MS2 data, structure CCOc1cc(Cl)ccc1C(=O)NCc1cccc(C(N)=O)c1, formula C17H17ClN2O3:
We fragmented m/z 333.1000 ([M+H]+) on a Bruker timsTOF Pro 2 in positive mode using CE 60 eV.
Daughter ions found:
Tall (30-100%): 99.0000 [C5H4Cl+], 106.0655 [C7H8N+], 126.9949 [C6H4ClO+], 134.0604 [C8H8NO+], 154.9897 [C7H4ClO2+]. Medium (5-30%): 72.9848, 77.0393 [C6H5+], 79.0550 [C6H7+], 91.0550 [C7H7+], 102.0470 [C8H6+], 116.0499 [C8H6N+], 119.0496 [C8H7O+], 120.0572, 155.0263 [C8H8ClO+], 165.0106 [C9H6ClO+]. Short (0-5%): 78.0348, 89.0397 [C7H5+], 101.0394 [C8H5+], 104.0494 [C7H6N+], 137.0158 [C8H6Cl+].
CCS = 181.2
